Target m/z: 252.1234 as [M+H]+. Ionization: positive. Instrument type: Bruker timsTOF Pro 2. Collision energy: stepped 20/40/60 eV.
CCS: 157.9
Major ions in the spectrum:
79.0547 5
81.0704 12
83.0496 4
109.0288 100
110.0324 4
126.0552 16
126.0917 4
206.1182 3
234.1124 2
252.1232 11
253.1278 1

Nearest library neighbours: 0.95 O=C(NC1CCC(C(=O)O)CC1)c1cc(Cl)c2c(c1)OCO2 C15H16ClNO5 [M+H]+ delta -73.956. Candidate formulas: C13H17NO4 (+1.5 ppm), C10H18FNO5 (-3.1 ppm), C7H18N5O3P (+5.6 ppm), C11H22FNS2 (-6.6 ppm), C11H14FN5O (-8.4 ppm); 9 CHNOPSFCl formulas within 10 ppm. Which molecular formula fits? C13H17NO4. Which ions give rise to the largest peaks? 126.0917 C7H12NO+, 126.0552 C6H8NO2+, 109.0288 C6H5O2+, 81.0704 C6H9+, 79.0547 C6H7+. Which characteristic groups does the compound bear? carboxylic acid, amide, furan. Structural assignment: Cc1occc1C(=O)NC1CCC(C(=O)O)CC1.
